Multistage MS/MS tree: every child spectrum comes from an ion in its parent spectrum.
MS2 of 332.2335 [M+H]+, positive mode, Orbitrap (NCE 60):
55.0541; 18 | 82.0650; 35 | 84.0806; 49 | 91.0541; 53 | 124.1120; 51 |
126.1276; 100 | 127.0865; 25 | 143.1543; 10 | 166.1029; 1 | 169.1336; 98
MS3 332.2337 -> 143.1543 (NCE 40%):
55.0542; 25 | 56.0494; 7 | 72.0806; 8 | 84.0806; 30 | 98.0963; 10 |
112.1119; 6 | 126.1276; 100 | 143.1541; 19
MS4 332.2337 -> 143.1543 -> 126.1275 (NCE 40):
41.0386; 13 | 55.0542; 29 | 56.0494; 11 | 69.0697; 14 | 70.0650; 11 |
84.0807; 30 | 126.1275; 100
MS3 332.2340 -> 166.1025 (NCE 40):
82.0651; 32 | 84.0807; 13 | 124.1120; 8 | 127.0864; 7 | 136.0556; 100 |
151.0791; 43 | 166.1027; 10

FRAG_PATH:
C19H30N3O2+ -(C11H11NO2)-> C8H19N2+ -(H3N)-> C8H16N+
Write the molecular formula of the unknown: C19H29N3O2. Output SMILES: CCCN1CCC(CNC(=O)NC(C)C2COc3ccccc32)C1.
